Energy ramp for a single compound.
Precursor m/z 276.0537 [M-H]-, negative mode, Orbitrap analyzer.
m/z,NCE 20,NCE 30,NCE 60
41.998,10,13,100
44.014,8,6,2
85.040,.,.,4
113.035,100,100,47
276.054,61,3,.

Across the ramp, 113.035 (C4H5N2O2-) is the base peak at the low end and 41.998 (CNO-) at the high end.
Q: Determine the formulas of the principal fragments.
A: 113.035 C4H5N2O2-, 41.998 CNO-
Q: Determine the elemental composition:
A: C13H12ClN3O2
Q: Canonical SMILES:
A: CN1C(=O)NC(Cc2c[nH]c3c(Cl)cccc23)C1=O
Q: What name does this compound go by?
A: Necrostatin 2
